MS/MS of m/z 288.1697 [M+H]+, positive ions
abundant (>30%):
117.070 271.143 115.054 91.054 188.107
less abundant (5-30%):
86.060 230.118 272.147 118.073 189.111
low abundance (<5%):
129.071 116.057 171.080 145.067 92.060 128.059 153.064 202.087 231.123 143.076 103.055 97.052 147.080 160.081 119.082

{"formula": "C16H21N3O2", "fragments": "271.143 C16H19N2O2+, 117.070 C9H9+, 115.054 C9H7+, 91.054 C7H7+, 86.060 C4H8NO+", "smiles": "C(N)(CCC(=O)N(C)c1c(C)noc1C)c1ccccc1", "instrument": "Bruker timsTOF Pro 2", "collision_energy": "20/40/60 eV combined", "ccs": "171.8"}
